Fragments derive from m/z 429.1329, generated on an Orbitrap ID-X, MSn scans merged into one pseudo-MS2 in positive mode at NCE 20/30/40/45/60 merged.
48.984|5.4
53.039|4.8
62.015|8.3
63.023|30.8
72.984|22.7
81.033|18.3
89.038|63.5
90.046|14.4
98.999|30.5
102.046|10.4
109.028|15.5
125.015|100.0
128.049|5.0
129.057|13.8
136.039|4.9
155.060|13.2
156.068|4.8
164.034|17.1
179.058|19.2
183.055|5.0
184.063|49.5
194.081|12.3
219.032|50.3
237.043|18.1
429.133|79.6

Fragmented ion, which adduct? [M+H]+
Determine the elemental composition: C21H21ClN4O4
Contained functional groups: amide, methoxy, benzene ring, pyrazole, aryl chloride
Translate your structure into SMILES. COc1ccc(C=NNC(=O)c2ccn(Cc3ccc(Cl)cc3)n2)c(OC)c1OC
